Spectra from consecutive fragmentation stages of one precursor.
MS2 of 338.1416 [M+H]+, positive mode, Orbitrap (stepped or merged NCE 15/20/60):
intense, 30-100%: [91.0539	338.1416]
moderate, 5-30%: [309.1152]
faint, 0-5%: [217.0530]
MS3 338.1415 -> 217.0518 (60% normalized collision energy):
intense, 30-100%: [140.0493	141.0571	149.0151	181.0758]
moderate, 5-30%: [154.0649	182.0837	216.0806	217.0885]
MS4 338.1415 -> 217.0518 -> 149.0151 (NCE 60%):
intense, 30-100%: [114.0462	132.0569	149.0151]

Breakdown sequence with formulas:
C20H21ClN3+ -(C8H11N)-> C12H10ClN2+
1. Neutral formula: C20H20ClN3
2. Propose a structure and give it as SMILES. Clc1ccc(-c2nn(Cc3ccccc3)c3c2CCNCC3)cc1
